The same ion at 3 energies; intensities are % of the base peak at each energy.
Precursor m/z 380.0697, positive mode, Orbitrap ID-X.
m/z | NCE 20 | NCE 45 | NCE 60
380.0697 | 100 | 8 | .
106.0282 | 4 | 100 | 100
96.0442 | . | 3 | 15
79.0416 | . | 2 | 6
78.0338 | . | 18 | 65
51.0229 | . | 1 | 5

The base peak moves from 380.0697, C19H14N3O4S+, at the lowest energy to 106.0282, C6H4NO+, at the highest.
Q: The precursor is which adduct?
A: [M+H]+
Q: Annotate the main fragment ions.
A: 106.0282 C6H4NO+; 96.0442 C5H6NO+; 78.0338 C5H4N+
Q: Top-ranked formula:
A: C19H13N3O4S
Q: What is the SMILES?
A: O=C(Oc1ccc(NC2=NS(=O)(=O)c3ccccc32)cc1)c1cccnc1
